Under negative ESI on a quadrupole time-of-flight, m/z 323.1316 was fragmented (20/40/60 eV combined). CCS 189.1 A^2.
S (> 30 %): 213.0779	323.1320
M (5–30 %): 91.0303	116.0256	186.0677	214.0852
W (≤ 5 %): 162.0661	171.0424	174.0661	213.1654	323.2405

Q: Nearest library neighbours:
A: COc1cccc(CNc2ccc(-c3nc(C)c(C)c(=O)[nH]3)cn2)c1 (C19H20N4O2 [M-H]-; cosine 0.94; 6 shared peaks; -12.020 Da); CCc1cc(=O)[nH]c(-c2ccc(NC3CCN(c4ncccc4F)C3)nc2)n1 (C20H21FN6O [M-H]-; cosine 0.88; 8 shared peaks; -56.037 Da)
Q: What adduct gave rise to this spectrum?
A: [M-H]-
Q: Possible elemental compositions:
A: C18H17FN4O (+0.7 ppm), C7H20ClF3N8O (-3.7 ppm), C17H22ClFN2O (-4.9 ppm), C14H26Cl2N2O2 (+5.4 ppm), C12H19F3N4O3 (-6.3 ppm); 45 CHNOPSFCl formulas within 10 ppm
Q: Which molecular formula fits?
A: C18H17FN4O
Q: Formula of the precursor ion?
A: C18H16FN4O-
Q: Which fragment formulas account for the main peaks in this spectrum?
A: 214.0852 C11H10N4O-, 213.0779 C11H9N4O-, 186.0677 C10H8N3O-
Q: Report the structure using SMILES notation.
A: CCc1cc(=O)[nH]c(-c2ccc(NCc3ccc(F)cc3)nc2)n1
